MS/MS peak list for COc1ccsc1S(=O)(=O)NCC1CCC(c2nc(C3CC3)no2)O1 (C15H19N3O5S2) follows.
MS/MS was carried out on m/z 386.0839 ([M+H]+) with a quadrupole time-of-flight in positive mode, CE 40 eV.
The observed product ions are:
{"ms2": [[80.050, 11, "C5H6N+"], [82.066, 27, "C5H8N+"], [85.011, 31, "C4H5S+"], [93.034, 11], [101.006, 20, "C4H5OS+"], [110.061, 22], [124.088, 8, "C6H10N3+"], [129.001, 39], [162.024, 9, "C5H8NO3S+"], [175.088, 9, "C10H11N2O+"], [176.969, 100, "C5H5O3S2+"], [192.114, 7, "C10H14N3O+"]]}
